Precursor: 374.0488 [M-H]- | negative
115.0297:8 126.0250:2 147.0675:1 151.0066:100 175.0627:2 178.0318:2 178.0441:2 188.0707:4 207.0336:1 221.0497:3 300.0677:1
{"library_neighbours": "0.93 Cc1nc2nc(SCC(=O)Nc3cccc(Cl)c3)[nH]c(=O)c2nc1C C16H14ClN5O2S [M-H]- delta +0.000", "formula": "C16H14ClN5O2S", "smiles": "Cc1nc2nc(SCC(=O)Nc3ccc(Cl)cc3)[nH]c(=O)c2nc1C", "instrument": "Bruker timsTOF Pro 2", "collision_energy": "60 eV", "ccs": "249.0"}
